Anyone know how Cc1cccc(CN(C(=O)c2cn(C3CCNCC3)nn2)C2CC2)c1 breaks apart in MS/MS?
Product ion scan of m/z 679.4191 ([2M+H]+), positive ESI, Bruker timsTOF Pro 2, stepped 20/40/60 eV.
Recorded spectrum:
#,Mass,norm. int.,ion
1,82.0645,4,C5H8N+
2,84.0806,19,C5H10N+
3,105.0702,30,C8H9+
4,145.1022,6,C11H13+
5,257.1396,21,C14H17N4O+
6,340.2131,100,C19H26N5O+
CCS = 270.9
